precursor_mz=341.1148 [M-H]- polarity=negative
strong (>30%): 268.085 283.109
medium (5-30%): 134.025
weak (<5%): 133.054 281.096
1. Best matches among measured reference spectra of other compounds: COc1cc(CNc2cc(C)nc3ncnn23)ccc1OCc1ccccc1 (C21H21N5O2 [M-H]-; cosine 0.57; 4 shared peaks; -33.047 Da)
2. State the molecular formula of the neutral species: C18H18N2O5
3. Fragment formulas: 283.109 C16H15N2O3-; 268.085 C15H12N2O3-; 134.025 C7H4NO2-
4. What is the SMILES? N(C)(C(=O)c1cc(C2CC2)[nH]c(=O)c1)c1ccc(OCC(=O)O)cc1
5. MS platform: Bruker timsTOF Pro 2
6. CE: 40 eV
7. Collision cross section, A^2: 181.7
